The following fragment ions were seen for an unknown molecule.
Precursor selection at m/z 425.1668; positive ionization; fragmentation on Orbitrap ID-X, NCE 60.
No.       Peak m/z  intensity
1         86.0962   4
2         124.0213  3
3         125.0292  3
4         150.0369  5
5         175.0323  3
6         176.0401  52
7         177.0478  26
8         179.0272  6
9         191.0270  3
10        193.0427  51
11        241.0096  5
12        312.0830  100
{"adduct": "[M+H]+", "neutral_mass": "424.1603", "precursor_ion": "C19H29N4O3S2+", "fragments": "312.0830 C13H18N3O2S2+, 193.0427 C9H9N2OS+, 176.0401 C9H8N2S+", "formula": "C19H28N4O3S2", "rdbe": "8", "name": "N-METHYL-5-(4-METHYL-1,3-THIAZOL-2-YL)-1-[2-OXO-2-(PIPERIDIN-1-YL)ETHYL]-N-PROPYL-1H-PYRROLE-3-SULFONAMIDE", "smiles": "CCCN(C)S(=O)(=O)c1cc(-c2nc(C)cs2)n(CC(=O)N2CCCCC2)c1"}
